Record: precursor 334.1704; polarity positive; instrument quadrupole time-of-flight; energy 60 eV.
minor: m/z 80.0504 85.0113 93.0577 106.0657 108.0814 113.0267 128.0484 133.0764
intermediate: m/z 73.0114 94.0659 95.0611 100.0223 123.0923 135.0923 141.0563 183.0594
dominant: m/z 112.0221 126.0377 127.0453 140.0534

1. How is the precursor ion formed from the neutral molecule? [M+H]+
2. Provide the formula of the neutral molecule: C16H23N5OS
3. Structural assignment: Cc1cnc(C(C)CNC(=O)N2CCC(c3cnn(C)c3)C2)s1
4. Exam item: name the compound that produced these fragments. N-[2-(5-methyl-1,3-thiazol-2-yl)propyl]-3-(1-methyl-1H-pyrazol-4-yl)pyrrolidine-1-carboxamide
